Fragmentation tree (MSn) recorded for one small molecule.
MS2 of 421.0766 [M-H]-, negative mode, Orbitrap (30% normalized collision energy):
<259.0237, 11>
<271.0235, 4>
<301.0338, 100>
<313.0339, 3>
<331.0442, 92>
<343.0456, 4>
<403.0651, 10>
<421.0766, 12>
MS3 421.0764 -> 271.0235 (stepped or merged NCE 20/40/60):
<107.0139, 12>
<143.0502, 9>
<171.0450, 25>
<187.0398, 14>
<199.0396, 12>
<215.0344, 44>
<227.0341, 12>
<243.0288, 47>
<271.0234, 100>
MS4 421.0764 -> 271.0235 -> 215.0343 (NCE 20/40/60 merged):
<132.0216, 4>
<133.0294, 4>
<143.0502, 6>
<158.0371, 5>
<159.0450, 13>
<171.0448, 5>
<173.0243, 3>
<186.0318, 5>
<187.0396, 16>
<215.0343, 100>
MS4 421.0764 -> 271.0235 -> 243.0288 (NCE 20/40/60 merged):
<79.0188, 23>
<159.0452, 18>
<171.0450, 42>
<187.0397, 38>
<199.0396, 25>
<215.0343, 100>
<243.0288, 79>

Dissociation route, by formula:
C19H17O11- -(C5H10O5)-> C14H7O6- -(C2O2)-> C12H7O4-
C19H17O11- -(C5H10O5)-> C14H7O6- -(CO)-> C13H7O5-
Predicted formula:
C19H18O11
NP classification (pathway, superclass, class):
Shikimates and Phenylpropanoids / Xanthones
Structure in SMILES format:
O=c1c2cc(O)c(O)cc2oc2cc(O)c(C3OC(CO)C(O)C(O)C3O)c(O)c12
Putative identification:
Mangiferin
In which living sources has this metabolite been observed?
Mangifera indica, Salacia reticulata, Hypericum sampsonii, among others
